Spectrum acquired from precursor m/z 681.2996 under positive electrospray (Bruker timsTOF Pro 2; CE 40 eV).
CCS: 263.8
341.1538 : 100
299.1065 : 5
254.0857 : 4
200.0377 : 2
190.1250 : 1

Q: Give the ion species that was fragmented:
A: [2M+H]+
Q: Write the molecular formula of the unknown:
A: C16H24N2O4S
Q: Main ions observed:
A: 254.0857 C12H16NO3S+
Q: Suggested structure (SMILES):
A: c1(N2CCOC(CC)C2)ccc(S(=O)(=O)N2CCOCC2)cc1
